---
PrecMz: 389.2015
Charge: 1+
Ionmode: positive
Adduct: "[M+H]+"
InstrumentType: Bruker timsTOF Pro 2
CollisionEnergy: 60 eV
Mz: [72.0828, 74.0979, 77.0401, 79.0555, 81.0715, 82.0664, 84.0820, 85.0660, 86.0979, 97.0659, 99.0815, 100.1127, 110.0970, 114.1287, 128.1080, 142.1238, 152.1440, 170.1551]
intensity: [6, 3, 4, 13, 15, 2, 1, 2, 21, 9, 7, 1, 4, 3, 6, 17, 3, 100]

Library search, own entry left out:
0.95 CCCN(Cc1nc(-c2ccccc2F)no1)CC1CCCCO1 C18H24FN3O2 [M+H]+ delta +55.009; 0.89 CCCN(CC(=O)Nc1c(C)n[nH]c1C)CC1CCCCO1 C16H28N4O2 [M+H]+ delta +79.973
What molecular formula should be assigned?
C20H28N4O2S
Which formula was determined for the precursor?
C20H29N4O2S+
Peak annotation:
170.1551 C10H20NO+, 142.1238 C8H16NO+, 128.1080 C7H14NO+, 99.0815 C6H11O+, 97.0659 C6H9O+, 86.0979 C5H12N+, 81.0715 C6H9+, 79.0555 C6H7+
Any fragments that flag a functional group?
77.0401 = phenyl
Which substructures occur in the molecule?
amide, tertiary amine, benzene ring
Molecule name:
N-(4-methylphenyl)-5-({[(oxan-2-yl)methyl](propyl)amino}methyl)-1,3,4-thiadiazole-2-carboxamide
2D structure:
CCCN(Cc1nnc(C(=O)Nc2ccc(C)cc2)s1)CC1CCCCO1
